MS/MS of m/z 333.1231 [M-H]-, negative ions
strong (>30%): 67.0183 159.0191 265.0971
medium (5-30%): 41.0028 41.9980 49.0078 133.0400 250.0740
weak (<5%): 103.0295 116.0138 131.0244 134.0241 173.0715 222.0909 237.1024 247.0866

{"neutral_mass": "334.1317", "candidate_formulas": "C20H18N2O3 (-4.1 ppm), C8H15F5N8O (+4.4 ppm), C17H28Cl2S (+4.5 ppm), C12H19FN4O6 (+4.5 ppm), C12H20ClFN6O2 (-4.9 ppm); 32 CHNOPSFCl formulas within 5 ppm", "formula": "C20H18N2O3", "smiles": "CCc1ccc(C(=O)Nc2cccc(NC(=O)c3ccco3)c2)cc1", "instrument": "Orbitrap ID-X", "collision_energy": "60% (normalized)"}
